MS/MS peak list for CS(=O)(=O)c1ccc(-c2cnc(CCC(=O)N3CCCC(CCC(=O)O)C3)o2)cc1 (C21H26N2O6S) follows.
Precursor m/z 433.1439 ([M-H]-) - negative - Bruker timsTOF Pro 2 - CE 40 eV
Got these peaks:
HIGH (above 30% of base peak) | 156.103
MID (5-30%) | 155.017; 194.029; 222.023; 234.024; 433.143
LOW (below 5%) | 143.038; 248.038; 250.055; 389.156
